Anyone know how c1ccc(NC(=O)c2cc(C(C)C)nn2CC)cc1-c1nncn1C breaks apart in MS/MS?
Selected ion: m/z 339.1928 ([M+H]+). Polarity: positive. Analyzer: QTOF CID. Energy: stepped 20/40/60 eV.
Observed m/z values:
97.0765 4
137.0718 16
139.1237 4
160.0515 3
165.1028 5
175.0988 14
201.0780 50
339.1949 100
